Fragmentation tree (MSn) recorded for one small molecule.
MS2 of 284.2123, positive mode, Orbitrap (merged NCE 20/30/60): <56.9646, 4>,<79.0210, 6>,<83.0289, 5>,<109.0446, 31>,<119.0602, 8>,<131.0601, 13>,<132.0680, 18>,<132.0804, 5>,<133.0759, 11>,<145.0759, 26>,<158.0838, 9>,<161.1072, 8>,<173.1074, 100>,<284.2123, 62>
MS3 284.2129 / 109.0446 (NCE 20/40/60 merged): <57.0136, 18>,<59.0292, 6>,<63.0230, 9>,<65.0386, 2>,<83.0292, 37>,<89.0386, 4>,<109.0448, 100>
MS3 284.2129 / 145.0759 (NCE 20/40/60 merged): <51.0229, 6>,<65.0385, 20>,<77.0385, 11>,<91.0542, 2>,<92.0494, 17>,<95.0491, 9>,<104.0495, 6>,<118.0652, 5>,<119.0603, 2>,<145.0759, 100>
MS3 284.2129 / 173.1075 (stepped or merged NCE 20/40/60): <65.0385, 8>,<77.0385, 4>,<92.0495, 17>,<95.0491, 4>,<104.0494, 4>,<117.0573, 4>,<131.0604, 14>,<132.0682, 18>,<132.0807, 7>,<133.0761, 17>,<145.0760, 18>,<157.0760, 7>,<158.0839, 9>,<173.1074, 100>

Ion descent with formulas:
C18H26N3+, minus C9H17N gives C9H9N2+
C18H26N3+, minus C7H13N gives C11H13N2+
Question: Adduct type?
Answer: [M+H-H2O]+
Question: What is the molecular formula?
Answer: C18H27N3O
Question: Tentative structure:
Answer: c1cccc2c1nc(CNCC1(O)CCCCC1)n2CCC
